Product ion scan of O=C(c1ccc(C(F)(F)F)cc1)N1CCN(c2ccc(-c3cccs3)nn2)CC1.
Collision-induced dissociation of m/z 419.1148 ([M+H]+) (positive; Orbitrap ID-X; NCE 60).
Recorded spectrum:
STRONG [>30%]: 173.021 [C8H4F3O+]
MEDIUM [5-30%]: 145.026 [C7H4F3+] 204.059 [C10H10N3S+]
WEAK [<5%]: 163.034 202.043 [C10H8N3S+] 216.063 [C10H9F3NO+] 242.079 [C12H11F3NO+]
